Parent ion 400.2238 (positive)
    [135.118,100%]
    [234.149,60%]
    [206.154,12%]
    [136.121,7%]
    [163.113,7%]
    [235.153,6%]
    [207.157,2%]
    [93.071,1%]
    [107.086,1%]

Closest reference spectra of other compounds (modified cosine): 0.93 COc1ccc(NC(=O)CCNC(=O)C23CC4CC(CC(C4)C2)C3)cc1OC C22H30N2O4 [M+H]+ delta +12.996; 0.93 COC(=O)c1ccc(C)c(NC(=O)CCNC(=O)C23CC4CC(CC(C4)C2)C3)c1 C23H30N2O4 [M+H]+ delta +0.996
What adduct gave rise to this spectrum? [M+H]+
Neutral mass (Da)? 399.2158
So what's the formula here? C22H29N3O4
Can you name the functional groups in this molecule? amide, benzene ring
Inferred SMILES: CC(NC(=O)C12CC3CC(CC(C3)C1)C2)C(=O)Nc1cccc(OCC(N)=O)c1
Instrument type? Bruker timsTOF Pro 2
Energy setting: stepped 20/40/60 eV
CCS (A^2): 282.7
